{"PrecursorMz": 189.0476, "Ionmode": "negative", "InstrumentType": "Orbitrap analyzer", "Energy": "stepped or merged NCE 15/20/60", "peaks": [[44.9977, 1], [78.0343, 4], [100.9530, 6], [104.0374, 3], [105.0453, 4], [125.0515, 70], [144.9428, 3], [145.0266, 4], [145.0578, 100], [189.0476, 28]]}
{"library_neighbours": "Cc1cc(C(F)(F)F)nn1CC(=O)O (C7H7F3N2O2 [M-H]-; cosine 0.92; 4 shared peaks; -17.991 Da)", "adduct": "[M-H]-", "candidate_formulas": "C12H11Cl (-0.3 ppm), C7H8F2N2O2 (-2.7 ppm), C10H7FN2O (+3.3 ppm)", "formula": "C7H8F2N2O2", "smiles": "Cc1cc(C(F)F)nn1CC(=O)O"}
